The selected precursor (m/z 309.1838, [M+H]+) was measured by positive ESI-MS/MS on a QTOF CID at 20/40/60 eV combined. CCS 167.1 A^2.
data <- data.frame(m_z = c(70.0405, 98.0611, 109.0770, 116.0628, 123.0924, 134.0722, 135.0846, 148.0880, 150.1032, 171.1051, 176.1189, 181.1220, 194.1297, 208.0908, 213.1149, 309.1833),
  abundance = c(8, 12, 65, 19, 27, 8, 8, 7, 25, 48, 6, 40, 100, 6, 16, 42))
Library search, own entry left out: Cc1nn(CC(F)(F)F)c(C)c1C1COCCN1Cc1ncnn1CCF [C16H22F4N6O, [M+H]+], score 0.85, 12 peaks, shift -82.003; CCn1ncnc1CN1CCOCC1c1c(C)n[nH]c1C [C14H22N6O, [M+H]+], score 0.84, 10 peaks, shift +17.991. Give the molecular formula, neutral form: C14H21FN6O. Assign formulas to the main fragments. 213.1149 C9H14FN4O+; 194.1297 C10H16N3O+; 171.1051 C7H12FN4+; 116.0628 C4H7FN3+; 98.0611 C5H8NO+. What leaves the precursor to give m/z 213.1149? C5H8N2. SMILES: Cc1n[nH]c(C)c1C1COCCN1Cc1ncnn1CCF.
